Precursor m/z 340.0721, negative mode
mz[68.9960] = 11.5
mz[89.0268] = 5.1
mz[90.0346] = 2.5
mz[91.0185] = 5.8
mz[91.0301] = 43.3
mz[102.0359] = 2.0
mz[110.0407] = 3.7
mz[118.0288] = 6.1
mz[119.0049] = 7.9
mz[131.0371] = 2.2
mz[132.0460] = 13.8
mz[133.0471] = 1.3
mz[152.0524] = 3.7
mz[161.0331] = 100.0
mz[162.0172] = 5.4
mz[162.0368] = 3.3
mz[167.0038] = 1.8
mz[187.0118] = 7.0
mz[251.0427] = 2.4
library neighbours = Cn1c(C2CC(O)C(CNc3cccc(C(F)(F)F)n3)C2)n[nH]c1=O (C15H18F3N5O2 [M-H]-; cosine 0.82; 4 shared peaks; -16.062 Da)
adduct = [M-H]-
candidate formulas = C11H21FN3O2PS2 (-0.9 ppm), C15H11F4N3O2 (+1.9 ppm), C9H16FN5O6S (-3.4 ppm), C11H20Cl2F3NO3 (+6.3 ppm); 92 CHNOPSFCl formulas within 10 ppm
formula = C15H11F4N3O2
fragments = 161.0331 C6H4F3N2-, 132.0460 C8H6NO-, 91.0301 C5H3N2-
smiles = CC(=O)Nc1cc(C(=O)Nc2cccc(C(F)(F)F)n2)ccc1F
name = 3-acetamido-4-fluoro-N-[6-(trifluoromethyl)pyridin-2-yl]benzamide
instrument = Bruker timsTOF Pro 2
collision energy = 60 eV
ccs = 175.3
